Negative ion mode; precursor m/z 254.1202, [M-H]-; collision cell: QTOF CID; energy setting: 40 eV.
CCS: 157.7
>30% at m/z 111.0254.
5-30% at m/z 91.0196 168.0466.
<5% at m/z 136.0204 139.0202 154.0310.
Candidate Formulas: C13H18FNO3 (+1.6 ppm), C8H22ClN5S (-3.8 ppm), C6H15F2N7O2 (+7.6 ppm); 16 CHNOPSFCl formulas within 10 ppm
Formula: C13H18FNO3
Fragments: 168.0466 C8H7FNO2-; 154.0310 C7H5FNO2-; 111.0254 C6H4FO-
Groups: amide; phenol; alcohol; benzene ring; aryl fluoride
Smiles: CC(C)C(C)(O)CNC(=O)c1cc(F)ccc1O
